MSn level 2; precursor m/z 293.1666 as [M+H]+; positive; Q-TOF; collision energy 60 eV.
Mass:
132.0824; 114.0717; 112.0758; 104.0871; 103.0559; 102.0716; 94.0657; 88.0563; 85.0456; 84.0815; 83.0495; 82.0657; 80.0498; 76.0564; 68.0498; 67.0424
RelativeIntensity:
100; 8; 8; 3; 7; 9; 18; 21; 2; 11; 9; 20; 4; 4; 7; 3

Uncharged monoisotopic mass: 292.1587. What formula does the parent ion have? C16H22FN2O2+. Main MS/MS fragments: 132.0824 C6H11FNO+, 114.0717 C6H9FN+, 112.0758 C6H10NO+, 102.0716 C5H9FN+, 88.0563 C4H7FN+, 84.0815 C5H10N+, 83.0495 C5H7O+, 82.0657 C5H8N+. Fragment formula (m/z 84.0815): C5H10N+. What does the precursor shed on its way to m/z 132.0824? C10H11NO. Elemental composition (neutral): C16H21FN2O2. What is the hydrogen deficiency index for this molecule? 7. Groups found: amide, alcohol, tertiary amine, benzene ring, pyrrolidine. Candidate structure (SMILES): O=C(CN1CC(F)CC1CO)N1CCc2ccccc2C1.
